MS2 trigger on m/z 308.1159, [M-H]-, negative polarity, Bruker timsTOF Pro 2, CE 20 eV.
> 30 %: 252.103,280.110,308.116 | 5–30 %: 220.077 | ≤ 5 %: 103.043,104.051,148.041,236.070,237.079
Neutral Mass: 309.1226
Formula: C16H15N5O2
Groups: amide, methoxy, benzene ring
Smiles: COC(C(=O)Nc1ccc(-c2nnn[nH]2)cc1)c1ccccc1
